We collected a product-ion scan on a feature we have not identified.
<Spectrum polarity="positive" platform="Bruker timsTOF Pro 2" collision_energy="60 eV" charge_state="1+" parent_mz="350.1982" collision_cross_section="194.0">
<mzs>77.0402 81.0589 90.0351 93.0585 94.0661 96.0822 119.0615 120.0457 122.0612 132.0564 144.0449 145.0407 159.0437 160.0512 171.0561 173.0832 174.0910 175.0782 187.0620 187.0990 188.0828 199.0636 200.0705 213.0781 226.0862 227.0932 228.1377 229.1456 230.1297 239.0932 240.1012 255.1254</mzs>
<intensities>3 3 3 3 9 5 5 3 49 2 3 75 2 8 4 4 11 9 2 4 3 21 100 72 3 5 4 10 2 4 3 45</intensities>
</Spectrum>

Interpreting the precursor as [M+H]+ gives M = 350.1982 - 1.0073, i.e. 349.1909 Da.
Of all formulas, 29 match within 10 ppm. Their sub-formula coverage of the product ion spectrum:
C12H25ClFN9 +1.1 ppm, 90%
C17H24FN5O2 -1.4 ppm, 69%
C20H23N5O +1.9 ppm, 90%
Tied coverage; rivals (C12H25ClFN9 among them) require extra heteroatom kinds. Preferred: C20H23N5O, +1.9 ppm, RDBE 12.
Going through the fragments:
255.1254 C14H15N4O+, loss of C6H9N
229.1456 C13H17N4+, loss of C7H7NO
213.0781 C11H9N4O+, loss of C9H15N
200.0705 C10H8N4O+, loss of C10H16N
199.0636 C10H7N4O+, loss of C10H17N
122.0612 C7H8NO+, loss of C13H16N4
94.0661 C6H8N+, loss of C14H16N4O
Which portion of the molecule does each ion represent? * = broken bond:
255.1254 *C(=O)Nc1ccc(-c2nnc3n2CCCCC3)cc1
229.1456 *Nc1ccc(-c2nnc3n2CCCCC3)cc1
122.0612 *C(=O)c1c(C)ccn1C
94.0661 *c1c(C)ccn1C
Record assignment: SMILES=Cc1ccn(C)c1C(=O)Nc1ccc(-c2nnc3n2CCCCC3)cc1; formula=C20H23N5O
